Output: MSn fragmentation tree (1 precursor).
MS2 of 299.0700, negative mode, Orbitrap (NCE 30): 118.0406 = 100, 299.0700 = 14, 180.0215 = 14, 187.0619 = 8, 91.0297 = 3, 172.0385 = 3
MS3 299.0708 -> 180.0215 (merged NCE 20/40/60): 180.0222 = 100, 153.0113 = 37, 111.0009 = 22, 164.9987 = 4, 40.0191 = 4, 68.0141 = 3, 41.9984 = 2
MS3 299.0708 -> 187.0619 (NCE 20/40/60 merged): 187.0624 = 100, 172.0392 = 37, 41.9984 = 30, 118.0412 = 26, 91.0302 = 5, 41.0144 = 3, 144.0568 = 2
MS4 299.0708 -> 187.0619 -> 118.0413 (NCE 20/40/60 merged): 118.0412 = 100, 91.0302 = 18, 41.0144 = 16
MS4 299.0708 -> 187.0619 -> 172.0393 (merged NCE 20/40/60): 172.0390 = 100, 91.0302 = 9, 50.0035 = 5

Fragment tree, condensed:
C15H12ClN4O- -(C6H5N3)-> C9H7ClNO-
C15H12ClN4O- -(C6H5Cl)-> C9H7N4O- -(C3H3NO)-> C6H4N3-
C15H12ClN4O- -(C6H5Cl)-> C9H7N4O- -(CH3)-> C8H4N4O-
1. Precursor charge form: [M-H]-
2. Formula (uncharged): C15H13ClN4O
3. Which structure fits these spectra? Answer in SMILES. CC(NC(=O)c1ccc(Cl)cc1)c1nnc2ccccn12
